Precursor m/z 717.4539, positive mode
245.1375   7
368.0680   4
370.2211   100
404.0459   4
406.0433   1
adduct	[2M+Na]+
neutral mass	347.2321
formula	C18H29N5O2
precursor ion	C36H58N10NaO4+
fragments	370.2211 C18H29N5NaO2+; 245.1375 C11H18N4NaO+
smiles	CC(C)n1ccc(C(=O)N2CCN(C(=O)NC3CCCCC3)CC2)n1
instrument	Bruker timsTOF Pro 2
collision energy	20/40/60 eV combined
ccs	266.0
